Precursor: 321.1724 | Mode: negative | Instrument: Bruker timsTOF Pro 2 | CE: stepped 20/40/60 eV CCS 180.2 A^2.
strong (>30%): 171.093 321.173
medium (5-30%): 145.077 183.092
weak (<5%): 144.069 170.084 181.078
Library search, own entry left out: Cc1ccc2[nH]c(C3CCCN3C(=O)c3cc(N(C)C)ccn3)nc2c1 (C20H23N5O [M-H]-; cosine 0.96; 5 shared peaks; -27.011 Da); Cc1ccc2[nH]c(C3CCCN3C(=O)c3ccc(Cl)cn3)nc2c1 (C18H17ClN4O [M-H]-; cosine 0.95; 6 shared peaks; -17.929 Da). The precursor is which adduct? [M-H]-. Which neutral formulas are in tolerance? C19H22N4O (+1.0 ppm), C16H28F2O2S (+5.8 ppm), C14H28FN2O3P (-7.7 ppm), C15H28ClFN2O2 (-8.2 ppm); 26 CHNOPSFCl formulas within 10 ppm. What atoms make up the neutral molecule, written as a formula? C19H22N4O. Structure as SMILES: n1c(C2CCCN2C(=O)c2ccc(C)n2C)[nH]c2ccc(C)cc12. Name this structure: 2-[1-(1,5-dimethyl-1H-pyrrole-2-carbonyl)pyrrolidin-2-yl]-5-methyl-1H-1,3-benzodiazole.
